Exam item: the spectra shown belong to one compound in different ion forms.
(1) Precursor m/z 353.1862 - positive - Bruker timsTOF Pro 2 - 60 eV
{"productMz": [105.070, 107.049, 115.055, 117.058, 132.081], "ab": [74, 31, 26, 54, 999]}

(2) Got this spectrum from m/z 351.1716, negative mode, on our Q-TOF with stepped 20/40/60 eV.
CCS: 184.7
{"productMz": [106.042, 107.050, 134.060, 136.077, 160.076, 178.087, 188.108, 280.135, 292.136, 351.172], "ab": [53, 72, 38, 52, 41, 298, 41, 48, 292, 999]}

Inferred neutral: 352.1789 from 353.1862 as [M+H]+, 352.1789 from 351.1716 as [M-H]-
FORMULA	C21H24N2O3
FRAGMENTS	from the [M-H]- precursor, 292.136 C19H18NO2-; 178.087 C10H12NO2-; 136.077 C8H10NO-; 107.050 C7H7O-; 106.042 C7H6O-
NAME	2-(2-acetyl-1,2,3,4-tetrahydroisoquinolin-1-yl)-N-[(3-hydroxyphenyl)methyl]-N-methylacetamide
SMILES	CC(=O)N1CCc2ccccc2C1CC(=O)N(C)Cc1cccc(O)c1
